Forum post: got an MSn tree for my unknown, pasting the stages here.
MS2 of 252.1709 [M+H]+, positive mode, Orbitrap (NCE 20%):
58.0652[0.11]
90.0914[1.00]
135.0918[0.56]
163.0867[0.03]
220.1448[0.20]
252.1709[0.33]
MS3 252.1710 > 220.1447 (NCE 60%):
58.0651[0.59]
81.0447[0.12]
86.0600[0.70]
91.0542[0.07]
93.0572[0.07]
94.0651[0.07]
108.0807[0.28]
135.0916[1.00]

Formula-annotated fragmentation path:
C13H22N3O2+ -(CH4O)-> C12H18N3O+
So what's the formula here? C13H21N3O2
SMILES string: COCCN(C)C(=O)C1CC(C)Cc2cn[nH]c21
